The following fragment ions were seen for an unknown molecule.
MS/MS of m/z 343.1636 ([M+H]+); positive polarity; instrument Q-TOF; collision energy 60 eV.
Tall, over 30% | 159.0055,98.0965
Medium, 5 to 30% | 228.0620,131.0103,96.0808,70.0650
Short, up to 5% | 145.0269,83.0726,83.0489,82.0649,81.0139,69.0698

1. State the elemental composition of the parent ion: C17H22F3N2O2+
2. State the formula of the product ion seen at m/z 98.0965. C6H12N+
3. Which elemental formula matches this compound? C17H21F3N2O2
4. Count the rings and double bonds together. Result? 7
5. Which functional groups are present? amide, tertiary amine, benzene ring, piperidine, aryl fluoride
6. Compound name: 3,4,5-trifluoro-N-{1-[(oxolan-3-yl)methyl]piperidin-4-yl}benzamide
7. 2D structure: O=C(NC1CCN(CC2CCOC2)CC1)c1cc(F)c(F)c(F)c1
